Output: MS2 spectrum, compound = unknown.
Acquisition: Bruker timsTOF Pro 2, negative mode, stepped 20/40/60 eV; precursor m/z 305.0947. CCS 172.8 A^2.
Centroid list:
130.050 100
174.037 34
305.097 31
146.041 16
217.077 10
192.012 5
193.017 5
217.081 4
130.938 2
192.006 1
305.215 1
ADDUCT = [M-H]-
FORMULA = C15H15FN2O4
SMILES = O=C(O)C1CN(C(=O)Cc2c[nH]c3cc(F)ccc23)CCO1
